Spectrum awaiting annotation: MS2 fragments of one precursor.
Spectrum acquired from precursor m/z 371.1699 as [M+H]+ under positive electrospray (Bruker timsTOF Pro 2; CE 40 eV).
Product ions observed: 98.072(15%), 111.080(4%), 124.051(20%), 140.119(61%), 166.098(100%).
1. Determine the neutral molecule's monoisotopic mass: 370.1617
2. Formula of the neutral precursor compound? C17H21F3N4O2
3. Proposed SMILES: CCCc1cc(NC(=O)NC(c2ccc(OC)c(F)c2)C(F)F)n(C)n1
